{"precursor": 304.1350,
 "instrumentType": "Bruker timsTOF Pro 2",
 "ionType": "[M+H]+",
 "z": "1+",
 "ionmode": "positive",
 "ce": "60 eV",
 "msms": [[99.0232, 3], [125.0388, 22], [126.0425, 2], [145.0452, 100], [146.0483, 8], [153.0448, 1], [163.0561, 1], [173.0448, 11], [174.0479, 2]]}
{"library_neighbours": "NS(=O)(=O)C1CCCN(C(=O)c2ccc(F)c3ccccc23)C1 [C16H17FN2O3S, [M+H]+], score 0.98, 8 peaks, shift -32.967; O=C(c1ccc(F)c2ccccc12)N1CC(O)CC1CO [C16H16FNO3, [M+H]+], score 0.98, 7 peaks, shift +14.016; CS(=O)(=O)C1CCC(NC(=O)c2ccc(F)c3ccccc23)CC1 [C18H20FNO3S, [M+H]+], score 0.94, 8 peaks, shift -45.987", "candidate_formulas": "C17H18FNO3 (+2.2 ppm), C7H19F2N7O2S (-3.9 ppm), C12H18F5NO2 (+6.4 ppm); 35 CHNOPSFCl formulas within 10 ppm", "formula": "C17H18FNO3", "fragments": "145.0452 C10H6F+, 125.0388 C10H5+", "smiles": "COC1CC(CO)N(C(=O)c2ccc(F)c3ccccc23)C1"}
